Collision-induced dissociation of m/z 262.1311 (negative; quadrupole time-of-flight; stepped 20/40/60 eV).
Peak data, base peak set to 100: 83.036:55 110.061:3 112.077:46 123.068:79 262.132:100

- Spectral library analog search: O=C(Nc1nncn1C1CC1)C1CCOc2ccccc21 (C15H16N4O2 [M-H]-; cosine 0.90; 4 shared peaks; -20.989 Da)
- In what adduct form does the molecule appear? [M-H]-
- Exact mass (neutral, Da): 263.1382
- Candidate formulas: C12H17N5O2 (+0.6 ppm), C7H17F4N5O (+5.5 ppm), C11H22ClN3O2 (-6.4 ppm); 9 CHNOPSFCl formulas within 10 ppm
- What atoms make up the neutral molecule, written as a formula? C12H17N5O2
- Which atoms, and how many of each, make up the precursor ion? C12H16N5O2-
- Interpreted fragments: 123.068 C5H7N4-; 112.077 C6H10NO-; 83.036 C2H3N4-
- Tentative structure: CC1(C(=O)Nc2nncn2C2CC2)CCCNC1=O
